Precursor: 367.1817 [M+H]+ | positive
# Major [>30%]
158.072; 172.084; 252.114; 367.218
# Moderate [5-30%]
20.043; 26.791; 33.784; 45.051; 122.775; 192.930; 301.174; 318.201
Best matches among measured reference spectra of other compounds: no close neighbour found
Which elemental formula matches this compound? C19H24F2N2O3
Which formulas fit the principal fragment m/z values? 158.072 C11H10O+
Notes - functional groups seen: amide, benzene ring, piperidine, aryl fluoride
Proposed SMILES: CNC(=O)C1CCN(C(=O)C2(c3ccc(F)cc3F)CCOCC2)CC1
What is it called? 1-[4-(2,4-difluorophenyl)oxane-4-carbonyl]-N-methylpiperidine-4-carboxamide
Which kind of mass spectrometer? Bruker timsTOF Pro 2
Energy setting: 20/40/60 eV combined
CCS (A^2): 193.9
